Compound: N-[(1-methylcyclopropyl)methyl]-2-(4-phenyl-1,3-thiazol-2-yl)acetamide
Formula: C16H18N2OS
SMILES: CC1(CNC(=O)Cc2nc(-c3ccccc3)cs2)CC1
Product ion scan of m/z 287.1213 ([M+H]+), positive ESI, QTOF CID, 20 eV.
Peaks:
over 30% | 174.038, 202.033, 219.059, 287.122
5 to 30% | 86.097, 269.111
up to 5% | 69.070
Collision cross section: 172.9
